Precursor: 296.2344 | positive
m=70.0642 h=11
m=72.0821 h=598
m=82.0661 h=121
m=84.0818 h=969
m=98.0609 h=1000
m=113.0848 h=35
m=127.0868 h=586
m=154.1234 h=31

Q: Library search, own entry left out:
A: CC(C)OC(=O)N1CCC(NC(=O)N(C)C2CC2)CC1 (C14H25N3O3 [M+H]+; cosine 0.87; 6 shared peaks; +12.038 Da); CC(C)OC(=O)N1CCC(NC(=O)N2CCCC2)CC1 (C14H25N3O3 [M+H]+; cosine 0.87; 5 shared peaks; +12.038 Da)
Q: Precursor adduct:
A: [M+H]+
Q: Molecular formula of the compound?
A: C16H29N3O2
Q: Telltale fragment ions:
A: 84.0818 = tetrahydropyridinium (piperidine type)
Q: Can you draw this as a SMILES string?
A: CCC(CC)C(=O)N1CCC(NC(=O)N2CCCC2)CC1
Q: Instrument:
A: Bruker timsTOF Pro 2
Q: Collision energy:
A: 60 eV
Q: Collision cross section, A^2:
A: 171.7
